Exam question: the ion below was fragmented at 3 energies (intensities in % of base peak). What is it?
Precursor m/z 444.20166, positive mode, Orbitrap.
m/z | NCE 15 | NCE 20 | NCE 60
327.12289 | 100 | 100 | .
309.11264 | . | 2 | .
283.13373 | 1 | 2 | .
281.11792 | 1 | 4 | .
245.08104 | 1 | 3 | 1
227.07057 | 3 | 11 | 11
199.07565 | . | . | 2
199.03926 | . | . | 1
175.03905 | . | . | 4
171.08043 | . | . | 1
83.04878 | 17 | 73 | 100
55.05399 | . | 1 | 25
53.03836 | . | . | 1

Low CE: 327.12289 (C19H19O5+) most intense. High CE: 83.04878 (C5H7O+) most intense.
{"adduct": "[M+NH4]+", "fragments": "327.12289 C19H19O5+; 227.07057 C14H11O3+; 83.04878 C5H7O+; 55.05399 C4H7+", "formula": "C24H26O7", "class": "Phenylpropanoids and polyketides > Coumarins and derivatives > Pyranocoumarins", "name": "[8,8-dimethyl-9-(3-methylbut-2-enoyloxy)-2-oxo-9,10-dihydropyrano[2,3-f]chromen-10-yl] 3-methylbut-2-enoate", "smiles": "CC(C)=CC(=O)OC1c2c(ccc3ccc(=O)oc23)OC(C)(C)C1OC(=O)C=C(C)C"}
